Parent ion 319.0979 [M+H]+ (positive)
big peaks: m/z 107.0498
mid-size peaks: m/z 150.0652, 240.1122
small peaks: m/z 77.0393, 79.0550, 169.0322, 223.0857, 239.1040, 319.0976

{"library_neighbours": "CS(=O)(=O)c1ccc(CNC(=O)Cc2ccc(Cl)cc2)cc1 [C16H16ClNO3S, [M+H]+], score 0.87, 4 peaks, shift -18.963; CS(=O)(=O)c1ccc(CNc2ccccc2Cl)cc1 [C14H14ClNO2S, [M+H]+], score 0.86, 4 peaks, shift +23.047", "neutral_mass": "318.0899", "formula": "C13H14N6O2S", "diagnostic_ions": "77.0393 = phenyl", "name": "N6-[(4-methanesulfonylphenyl)methyl]-7H-purine-2,6-diamine", "smiles": "CS(=O)(=O)c1ccc(CNc2nc(N)nc3nc[nH]c23)cc1", "instrument": "Bruker timsTOF Pro 2", "collision_energy": "40 eV", "ccs": "179.2"}
